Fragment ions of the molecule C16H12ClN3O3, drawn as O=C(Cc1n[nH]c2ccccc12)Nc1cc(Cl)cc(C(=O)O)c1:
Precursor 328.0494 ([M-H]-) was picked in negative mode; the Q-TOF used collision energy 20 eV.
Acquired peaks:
131.061:100[C8H7N2-] 195.981:15[C8H3ClNO3-] 241.054:5 284.061:55[C15H11ClN3O-] 328.050:77[C16H11ClN3O3-]
Ion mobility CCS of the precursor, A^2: 167.2
